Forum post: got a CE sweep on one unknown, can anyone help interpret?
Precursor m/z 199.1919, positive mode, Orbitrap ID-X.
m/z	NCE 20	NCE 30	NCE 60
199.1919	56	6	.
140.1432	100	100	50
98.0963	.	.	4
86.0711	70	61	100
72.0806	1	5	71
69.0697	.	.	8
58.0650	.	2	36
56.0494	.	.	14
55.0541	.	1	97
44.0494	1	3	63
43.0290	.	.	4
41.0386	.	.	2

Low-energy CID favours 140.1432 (C9H18N+), whereas high-energy CID favours 86.0711 (C3H8N3+).
ADDUCT: [M+H]+
FRAGMENTS: 140.1432 C9H18N+, 86.0711 C3H8N3+, 72.0806 C4H10N+, 58.0650 C3H8N+, 56.0494 C3H6N+, 55.0541 C4H7+, 44.0494 C2H6N+
FORMULA: C10H22N4
CLASS: Organic nitrogen compounds > Organonitrogen compounds > Guanidines
SMILES: NC(N)=NCCN1CCCCCCC1
NAME: guanethidine sulfate
